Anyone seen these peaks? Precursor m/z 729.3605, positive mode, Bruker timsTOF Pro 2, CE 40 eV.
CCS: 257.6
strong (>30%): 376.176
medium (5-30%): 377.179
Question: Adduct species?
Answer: [2M+Na]+
Question: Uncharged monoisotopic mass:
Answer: 353.1852
Question: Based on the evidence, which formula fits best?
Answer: C19H23N5O2
